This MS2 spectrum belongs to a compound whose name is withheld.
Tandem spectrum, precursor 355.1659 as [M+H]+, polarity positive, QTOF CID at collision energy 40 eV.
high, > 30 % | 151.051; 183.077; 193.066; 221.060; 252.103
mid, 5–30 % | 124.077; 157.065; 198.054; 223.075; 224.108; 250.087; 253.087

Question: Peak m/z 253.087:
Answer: C16H13O3+
Question: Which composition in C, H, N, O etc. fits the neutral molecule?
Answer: C20H22N2O4
Question: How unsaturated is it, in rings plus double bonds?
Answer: 11
Question: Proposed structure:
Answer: O(C)C(=O)C1=C(C)N(C)C(=O)NC1c1c(OCC)ccc2ccccc12
Question: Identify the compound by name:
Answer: methyl 4-(2-ethoxynaphthalen-1-yl)-1,6-dimethyl-2-oxo-1,2,3,4-tetrahydropyrimidine-5-carboxylate
